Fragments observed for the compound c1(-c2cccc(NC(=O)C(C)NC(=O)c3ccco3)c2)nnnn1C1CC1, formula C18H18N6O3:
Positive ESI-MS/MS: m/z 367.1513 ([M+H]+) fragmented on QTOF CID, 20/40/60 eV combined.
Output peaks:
[95.013,100%]
[119.061,9%]
[133.064,2%]
[138.056,53%]
[159.092,6%]
[166.051,16%]
[202.109,44%]
[367.152,3%]
CCS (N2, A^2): 186.0
